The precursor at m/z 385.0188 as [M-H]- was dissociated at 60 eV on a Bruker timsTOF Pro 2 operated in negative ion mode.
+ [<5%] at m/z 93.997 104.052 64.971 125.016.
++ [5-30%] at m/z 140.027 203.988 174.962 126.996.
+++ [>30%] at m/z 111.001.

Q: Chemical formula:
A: C16H16Cl2N2O3S
Q: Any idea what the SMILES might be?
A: C(=O)(CN(C)S(=O)(=O)c1ccc(Cl)cc1)NCc1ccc(Cl)cc1
